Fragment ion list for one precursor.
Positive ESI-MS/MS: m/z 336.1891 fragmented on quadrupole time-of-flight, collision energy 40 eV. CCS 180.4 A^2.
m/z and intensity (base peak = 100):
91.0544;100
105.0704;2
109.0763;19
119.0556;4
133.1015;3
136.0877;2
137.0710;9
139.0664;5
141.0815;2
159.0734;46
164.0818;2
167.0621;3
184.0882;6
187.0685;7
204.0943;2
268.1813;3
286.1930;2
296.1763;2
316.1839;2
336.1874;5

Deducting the [M+H]+ adduct from the precursor gives 336.1891 - 1.0073 = 335.1818 Da.
Mass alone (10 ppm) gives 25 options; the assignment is C18H23F2N3O, error +2.7 ppm, RDBE 8.
MS2 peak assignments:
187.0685 C8H9F2N2O+, loss of C10H15N
184.0882 C8H11FN3O+, loss of C10H13F
159.0734 C7H9F2N2+, loss of C11H15NO
139.0664 C7H8FN2+, loss of C11H16FNO
137.0710 C7H9N2O+, loss of C11H15F2N
109.0763 C6H9N2+, loss of C12H15F2NO
91.0544 C7H7+, loss of C11H17F2N3O; benzyl/tropylium
Fragment-to-structure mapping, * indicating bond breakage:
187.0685 *C(=O)Cc1c(C)nn(C(F)F)c1C
159.0734 *Cc1c(C)nn(C(F)F)c1C
137.0710 *C(=O)Cc1c(C)nn(*)c1C
109.0763 *Cc1c(C)nn(*)c1C
The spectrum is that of 2-[1-(difluoromethyl)-3,5-dimethyl-1H-pyrazol-4-yl]-N-(2-phenylbutyl)acetamide, C18H23F2N3O, SMILES CCC(CNC(=O)Cc1c(C)nn(C(F)F)c1C)c1ccccc1.
